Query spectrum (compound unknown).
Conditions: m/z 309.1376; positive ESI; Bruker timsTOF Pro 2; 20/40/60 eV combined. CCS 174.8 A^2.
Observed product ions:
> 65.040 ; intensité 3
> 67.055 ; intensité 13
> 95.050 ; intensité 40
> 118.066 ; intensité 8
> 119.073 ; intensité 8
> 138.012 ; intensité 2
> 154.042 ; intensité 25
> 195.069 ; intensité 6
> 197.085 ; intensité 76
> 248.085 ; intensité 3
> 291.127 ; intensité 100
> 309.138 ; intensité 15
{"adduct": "[M+H]+", "formula": "C16H21ClN2O2", "smiles": "CC1(O)CC(C(=O)N2CCN(c3ccccc3Cl)CC2)C1"}
